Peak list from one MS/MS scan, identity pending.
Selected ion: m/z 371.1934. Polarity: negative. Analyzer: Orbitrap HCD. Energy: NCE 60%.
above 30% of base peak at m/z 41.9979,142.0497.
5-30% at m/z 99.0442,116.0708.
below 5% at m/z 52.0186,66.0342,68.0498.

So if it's [M-H]-, the molecule itself is 371.1934 + 1.0073 = 372.2007 Da.
Elemental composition C16H28N4O6 (-0.6 ppm, RDBE 5), picked from 26 formulas within 5 ppm.
Observed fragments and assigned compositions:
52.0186 C3H2N-, loss of C13H25N3O6
41.9979 CNO-, loss of C15H27N3O5; cyanate
These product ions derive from CC(C)C(NC(=O)N1CCN(C(=O)NC(C(=O)O)C(C)C)CC1)C(=O)O, molecular formula C16H28N4O6.
